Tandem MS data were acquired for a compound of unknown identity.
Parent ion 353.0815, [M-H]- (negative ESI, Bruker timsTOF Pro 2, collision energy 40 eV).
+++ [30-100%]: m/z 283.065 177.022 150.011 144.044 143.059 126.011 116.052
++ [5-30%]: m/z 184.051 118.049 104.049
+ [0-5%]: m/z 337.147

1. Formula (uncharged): C18H15ClN4O2
2. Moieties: amide, benzene ring, pyrazole, aryl chloride
3. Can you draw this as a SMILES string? NC(=O)C(NC(=O)c1cnn(-c2ccccc2Cl)c1)c1ccccc1
